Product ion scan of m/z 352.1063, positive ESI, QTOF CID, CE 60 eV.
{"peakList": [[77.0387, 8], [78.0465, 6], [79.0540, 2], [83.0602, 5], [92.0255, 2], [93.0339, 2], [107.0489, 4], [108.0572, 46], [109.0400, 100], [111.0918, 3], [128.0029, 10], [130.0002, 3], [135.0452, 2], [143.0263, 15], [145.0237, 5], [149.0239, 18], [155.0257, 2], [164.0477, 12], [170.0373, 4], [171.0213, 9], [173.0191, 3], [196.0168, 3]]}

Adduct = [M+H]+
Formula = C16H18ClN3O4
Groups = carboxylic acid, amide, methoxy, benzene ring, pyrazole, aryl chloride
Smiles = COc1ccc(C(NC(=O)c2cc(C)nn2CC)C(=O)O)cc1Cl
